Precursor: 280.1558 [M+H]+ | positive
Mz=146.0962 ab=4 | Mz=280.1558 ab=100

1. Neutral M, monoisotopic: 279.1484
2. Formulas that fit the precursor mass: C16H17N5 (+0.5 ppm), C13H26FNS2 (-2.0 ppm), C8H21N7O2S (+2.8 ppm), C13H18FN5O (-3.6 ppm); 6 CHNOPSFCl formulas within 5 ppm
3. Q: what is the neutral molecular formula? C16H17N5
4. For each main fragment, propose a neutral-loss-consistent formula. 146.0962 C10H12N+
5. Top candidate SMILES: c1ccc(C2CCN(c3ncnc4[nH]ccc34)CC2)nc1
6. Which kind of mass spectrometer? Orbitrap ID-X
7. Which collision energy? NCE 20
